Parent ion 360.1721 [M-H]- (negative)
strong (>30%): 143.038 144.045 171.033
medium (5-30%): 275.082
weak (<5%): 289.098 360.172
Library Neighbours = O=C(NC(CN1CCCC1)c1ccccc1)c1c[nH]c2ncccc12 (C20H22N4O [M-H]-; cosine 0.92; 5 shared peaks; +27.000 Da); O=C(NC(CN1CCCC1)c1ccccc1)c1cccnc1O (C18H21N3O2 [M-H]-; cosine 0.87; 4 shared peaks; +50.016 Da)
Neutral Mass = 361.1790
Candidate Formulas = C22H23N3O2 (+1.0 ppm), C18H19N9 (+8.4 ppm), C12H26F3N5O2S (+9.5 ppm); 58 CHNOPSFCl formulas within 10 ppm
Formula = C22H23N3O2
Smiles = c1(C(CN2CCCC2)NC(=O)c2c[nH]c(=O)c3ccccc23)ccccc1
Instrument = Bruker timsTOF Pro 2
Collision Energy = 40 eV
Ccs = 198.8
